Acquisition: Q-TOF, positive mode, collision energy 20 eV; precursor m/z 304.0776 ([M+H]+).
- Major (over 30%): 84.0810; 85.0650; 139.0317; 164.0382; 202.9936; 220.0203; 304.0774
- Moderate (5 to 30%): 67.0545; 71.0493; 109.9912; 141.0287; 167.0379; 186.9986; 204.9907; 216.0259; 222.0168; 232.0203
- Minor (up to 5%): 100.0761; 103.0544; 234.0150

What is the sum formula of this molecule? C13H18ClNO3S
2D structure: Cc1cc(S(=O)(=O)NCC2CCCO2)c(C)cc1Cl
